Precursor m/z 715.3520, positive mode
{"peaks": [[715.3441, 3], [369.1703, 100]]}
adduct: [2M+Na]+
neutral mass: 346.1805
formula: C18H23FN4O2
instrument: Bruker timsTOF Pro 2
collision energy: 20 eV
ccs: 250.7
